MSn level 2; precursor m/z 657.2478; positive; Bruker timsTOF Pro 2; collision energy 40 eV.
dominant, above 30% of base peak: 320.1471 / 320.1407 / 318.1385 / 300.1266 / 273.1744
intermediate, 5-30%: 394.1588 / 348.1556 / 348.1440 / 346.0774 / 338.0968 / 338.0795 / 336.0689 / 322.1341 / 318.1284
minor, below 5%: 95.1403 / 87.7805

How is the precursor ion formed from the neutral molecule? [2M+Na]+
Which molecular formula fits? C15H16FN5O2
Formula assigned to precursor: C30H32F2N10NaO4+
